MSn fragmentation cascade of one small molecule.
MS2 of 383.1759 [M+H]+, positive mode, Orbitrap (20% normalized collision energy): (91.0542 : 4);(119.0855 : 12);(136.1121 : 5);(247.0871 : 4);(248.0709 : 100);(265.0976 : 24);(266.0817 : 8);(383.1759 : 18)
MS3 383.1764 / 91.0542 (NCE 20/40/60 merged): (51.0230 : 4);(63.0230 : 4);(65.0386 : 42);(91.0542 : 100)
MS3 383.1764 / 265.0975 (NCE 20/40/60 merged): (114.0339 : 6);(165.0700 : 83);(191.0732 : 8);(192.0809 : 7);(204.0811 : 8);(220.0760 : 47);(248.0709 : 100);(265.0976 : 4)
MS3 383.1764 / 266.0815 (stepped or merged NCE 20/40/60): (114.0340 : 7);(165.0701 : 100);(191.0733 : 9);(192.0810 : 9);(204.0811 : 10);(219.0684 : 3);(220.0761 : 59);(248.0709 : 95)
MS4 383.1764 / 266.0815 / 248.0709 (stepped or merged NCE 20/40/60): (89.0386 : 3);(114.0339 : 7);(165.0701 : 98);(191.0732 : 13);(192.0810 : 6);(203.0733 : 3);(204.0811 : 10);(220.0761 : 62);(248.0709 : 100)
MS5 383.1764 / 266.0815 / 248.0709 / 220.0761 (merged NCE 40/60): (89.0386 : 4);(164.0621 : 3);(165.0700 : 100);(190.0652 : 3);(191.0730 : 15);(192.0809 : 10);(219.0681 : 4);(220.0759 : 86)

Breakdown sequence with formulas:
C25H23N2O2+, minus C18H16N2O2 gives C7H7+
C25H23N2O2+, minus C9H10 gives C16H13N2O2+
1. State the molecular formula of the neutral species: C25H22N2O2
2. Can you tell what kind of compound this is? Organoheterocyclic compounds > Quinolines and derivatives
3. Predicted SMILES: CCC(NC(=O)c1c(O)c(-c2ccccc2)nc2ccccc12)c1ccccc1
